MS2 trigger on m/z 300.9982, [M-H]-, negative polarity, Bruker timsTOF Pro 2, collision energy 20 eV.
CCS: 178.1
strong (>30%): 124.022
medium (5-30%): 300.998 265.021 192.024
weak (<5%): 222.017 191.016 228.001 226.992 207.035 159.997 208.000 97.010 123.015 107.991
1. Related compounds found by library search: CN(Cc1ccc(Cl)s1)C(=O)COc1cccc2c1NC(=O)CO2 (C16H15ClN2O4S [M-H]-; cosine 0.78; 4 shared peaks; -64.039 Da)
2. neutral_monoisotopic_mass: 302.0063
3. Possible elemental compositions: C13HF3N4O2 (+1.0 ppm), C10H11ClN4OS2 (-2.7 ppm), C10H3ClN8O2 (-4.2 ppm), C8H11ClO10 (+4.6 ppm); 76 CHNOPSFCl formulas within 10 ppm
4. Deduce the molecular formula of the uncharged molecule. C10H11ClN4OS2
5. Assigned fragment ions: 265.021 C10H9N4OS2-; 124.022 C6H6NS-
6. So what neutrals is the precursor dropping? ClH (hydrogen chloride) to 265.021
7. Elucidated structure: C(=O)(Nc1nnc(C)s1)N(C)Cc1ccc(Cl)s1
